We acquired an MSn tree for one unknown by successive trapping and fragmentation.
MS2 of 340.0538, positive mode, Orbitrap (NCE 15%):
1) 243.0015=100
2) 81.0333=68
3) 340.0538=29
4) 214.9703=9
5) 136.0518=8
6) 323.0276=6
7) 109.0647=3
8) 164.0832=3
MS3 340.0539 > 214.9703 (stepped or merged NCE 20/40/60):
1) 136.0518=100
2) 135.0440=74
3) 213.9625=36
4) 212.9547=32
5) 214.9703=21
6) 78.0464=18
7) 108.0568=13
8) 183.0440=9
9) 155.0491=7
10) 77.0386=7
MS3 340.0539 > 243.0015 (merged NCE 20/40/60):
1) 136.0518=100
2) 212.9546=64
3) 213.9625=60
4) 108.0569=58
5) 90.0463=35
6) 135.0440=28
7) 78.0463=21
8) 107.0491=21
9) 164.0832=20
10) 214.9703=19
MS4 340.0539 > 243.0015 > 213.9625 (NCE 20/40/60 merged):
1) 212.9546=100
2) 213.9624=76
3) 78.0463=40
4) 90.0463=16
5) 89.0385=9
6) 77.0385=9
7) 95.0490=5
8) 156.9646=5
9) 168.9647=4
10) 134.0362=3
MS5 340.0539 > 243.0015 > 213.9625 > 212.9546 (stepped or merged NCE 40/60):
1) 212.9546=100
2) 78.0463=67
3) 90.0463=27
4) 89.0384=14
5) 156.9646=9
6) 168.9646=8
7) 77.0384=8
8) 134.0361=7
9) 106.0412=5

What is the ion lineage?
C15H19BrNO3+ -(C7H11NO)-> C8H8BrO2+
C15H19BrNO3+ -(C5H7NO)-> C10H12BrO2+ -(C2H5)-> C8H7BrO2+ -(H)-> C8H6BrO2+
{"adduct": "[M+H]+", "formula": "C15H18BrNO3", "name": "N-(5-bromo-2-ethoxy-3-methoxybenzyl)-N-(2-furylmethyl)amine", "smiles": "CCOc1c(CNCc2ccco2)cc(Br)cc1OC"}
